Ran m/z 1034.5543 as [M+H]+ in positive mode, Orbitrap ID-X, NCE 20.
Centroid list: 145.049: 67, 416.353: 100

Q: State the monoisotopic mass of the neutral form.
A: 1033.5458
Q: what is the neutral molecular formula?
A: C50H83NO21
Q: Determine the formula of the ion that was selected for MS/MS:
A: C50H84NO21+
Q: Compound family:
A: Steroids and steroid derivatives / Steroidal glycosides
Q: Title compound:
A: Tomatine
Q: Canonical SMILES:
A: CC1CCC2(NC1)OC1CC3C4CCC5CC(OC6OC(CO)C(OC7OC(CO)C(O)C(OC8OCC(O)C(O)C8O)C7OC7OC(CO)C(O)C(O)C7O)C(O)C6O)CCC5(C)C4CCC3(C)C1C2C
